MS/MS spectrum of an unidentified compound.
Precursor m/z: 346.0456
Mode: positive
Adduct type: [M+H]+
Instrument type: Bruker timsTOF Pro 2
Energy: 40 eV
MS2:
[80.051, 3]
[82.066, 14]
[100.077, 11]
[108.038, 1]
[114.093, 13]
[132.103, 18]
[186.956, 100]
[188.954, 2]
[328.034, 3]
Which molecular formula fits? C14H17BrFNO3. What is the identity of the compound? 2-(2-bromo-4-fluorophenyl)-1-[(2S,4S)-2-(hydroxymethyl)-4-methoxypyrrolidin-1-yl]ethan-1-one. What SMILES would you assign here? COC1CC(CO)N(C(=O)Cc2ccc(F)cc2Br)C1.
